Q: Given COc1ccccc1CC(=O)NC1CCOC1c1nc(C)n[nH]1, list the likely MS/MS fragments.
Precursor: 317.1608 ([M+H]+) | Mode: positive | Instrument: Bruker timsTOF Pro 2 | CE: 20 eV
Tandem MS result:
317.1612=49 C16H21N4O3+;299.1512=6 C16H19N4O2+;169.1090=100 C7H13N4O+;151.0984=14 C7H11N4+;139.0984=5 C6H11N4+;121.0653=9 C8H9O+
Collision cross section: 166.6
